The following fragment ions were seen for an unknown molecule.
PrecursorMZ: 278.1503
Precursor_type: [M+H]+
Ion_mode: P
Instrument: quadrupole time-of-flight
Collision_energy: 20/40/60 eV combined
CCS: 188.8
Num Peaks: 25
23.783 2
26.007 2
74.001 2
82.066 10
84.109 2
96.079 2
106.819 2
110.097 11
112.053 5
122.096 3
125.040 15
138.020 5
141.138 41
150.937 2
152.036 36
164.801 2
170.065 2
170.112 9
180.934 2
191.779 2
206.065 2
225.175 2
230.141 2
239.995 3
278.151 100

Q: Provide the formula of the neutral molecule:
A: C14H19N3O3
Q: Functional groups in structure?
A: amide; methoxy; secondary amine; pyridine; pyrrolidine
Q: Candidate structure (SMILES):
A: COc1cc(=O)[nH]cc1C(=O)NC12CCCC1NCC2
